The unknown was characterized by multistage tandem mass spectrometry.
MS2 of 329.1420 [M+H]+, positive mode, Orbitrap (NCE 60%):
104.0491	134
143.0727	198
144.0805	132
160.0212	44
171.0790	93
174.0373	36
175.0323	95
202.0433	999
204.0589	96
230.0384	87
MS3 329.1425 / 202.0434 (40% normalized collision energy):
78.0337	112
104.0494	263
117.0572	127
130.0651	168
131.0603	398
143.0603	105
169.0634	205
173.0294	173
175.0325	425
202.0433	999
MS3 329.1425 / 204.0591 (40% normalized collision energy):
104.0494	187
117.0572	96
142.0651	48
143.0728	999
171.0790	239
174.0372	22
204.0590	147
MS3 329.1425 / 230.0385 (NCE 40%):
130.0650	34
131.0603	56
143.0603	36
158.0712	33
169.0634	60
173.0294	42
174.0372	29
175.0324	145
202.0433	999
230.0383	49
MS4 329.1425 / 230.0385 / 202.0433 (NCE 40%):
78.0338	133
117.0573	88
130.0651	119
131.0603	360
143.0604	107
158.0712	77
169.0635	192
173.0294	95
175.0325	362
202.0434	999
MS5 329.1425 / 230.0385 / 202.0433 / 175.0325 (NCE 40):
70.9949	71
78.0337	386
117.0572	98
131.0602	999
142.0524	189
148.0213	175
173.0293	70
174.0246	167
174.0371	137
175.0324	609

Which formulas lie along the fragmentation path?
C17H21N4OS+, minus C7H13NO gives C10H8N3S+
C17H21N4OS+, minus C7H11NO gives C10H10N3S+
C17H21N4OS+, minus C6H13N gives C11H8N3OS+, minus CO gives C10H8N3S+, minus CHN gives C9H7N2S+
Question: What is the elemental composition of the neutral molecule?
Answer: C17H20N4OS
Question: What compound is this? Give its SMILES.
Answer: O=C(CSc1ccc(-c2ccncc2)nn1)NC1CCCCC1
